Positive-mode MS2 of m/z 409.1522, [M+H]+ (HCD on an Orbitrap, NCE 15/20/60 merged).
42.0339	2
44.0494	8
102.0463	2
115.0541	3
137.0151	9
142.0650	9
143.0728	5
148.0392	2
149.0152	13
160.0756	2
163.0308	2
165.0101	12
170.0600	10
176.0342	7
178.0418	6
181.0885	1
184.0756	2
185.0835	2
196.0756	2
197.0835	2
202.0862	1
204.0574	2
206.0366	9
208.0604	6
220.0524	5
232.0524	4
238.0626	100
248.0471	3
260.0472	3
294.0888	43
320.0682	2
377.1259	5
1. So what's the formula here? C20H25ClN2O5
2. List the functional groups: ester; methoxy; primary amine; benzene ring; aryl chloride
3. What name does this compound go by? Levamlodipine
4. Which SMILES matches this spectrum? CCOC(=O)C1=C(COCCN)NC(C)=C(C(=O)OC)C1c1ccccc1Cl
